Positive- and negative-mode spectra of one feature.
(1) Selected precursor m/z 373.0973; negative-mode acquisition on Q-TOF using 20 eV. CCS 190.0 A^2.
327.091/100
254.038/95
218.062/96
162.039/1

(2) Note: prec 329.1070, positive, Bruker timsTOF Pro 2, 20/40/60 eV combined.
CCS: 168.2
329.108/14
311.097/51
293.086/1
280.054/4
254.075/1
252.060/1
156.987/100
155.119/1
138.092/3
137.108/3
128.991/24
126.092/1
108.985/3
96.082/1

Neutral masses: 328.0991 from 373.0973 as [M+HCOO]-; 328.0997 from 329.1070 as [M+H]+.
FORMULA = C15H18ClFN2O3
FRAGMENTS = from the [M+H]+ precursor, 311.097 C15H17ClFN2O2+, 280.054 C14H12ClFNO2+, 156.987 C7H3ClFO+, 128.991 C6H3ClF+
SMILES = CNC(=O)CC1(O)CCCN(C(=O)c2ccc(F)cc2Cl)C1
